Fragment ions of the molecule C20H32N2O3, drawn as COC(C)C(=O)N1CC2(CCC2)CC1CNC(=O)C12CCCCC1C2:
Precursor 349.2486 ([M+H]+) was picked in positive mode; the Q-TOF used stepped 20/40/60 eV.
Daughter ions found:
strong (>30%): 95.0862 [C7H11+] 123.0813 [C8H11O+] 209.1655 [C12H21N2O+] 349.2493 [C20H33N2O3+]
medium (5-30%): 67.0547 [C5H7+] 93.0706 [C7H9+] 107.0862 [C8H11+] 124.1129 [C8H14N+] 210.1493 [C12H20NO2+] 245.2014 [C16H25N2+] 246.1852 [C16H24NO+] 263.2114 [C16H27N2O+]
Ion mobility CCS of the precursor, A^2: 192.0
